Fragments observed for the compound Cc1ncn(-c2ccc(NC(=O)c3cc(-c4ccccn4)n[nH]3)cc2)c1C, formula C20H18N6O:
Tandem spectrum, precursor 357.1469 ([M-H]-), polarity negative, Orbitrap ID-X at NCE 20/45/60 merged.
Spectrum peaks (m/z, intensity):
Minor: m/z 40.019, 103.030, 195.080 [C12H9N3-], 212.083 [C12H10N3O-]
Intermediate: m/z 41.998 [CNO-], 144.056 [C8H6N3-], 210.104
Dominant: m/z 357.147 [C20H17N6O-]
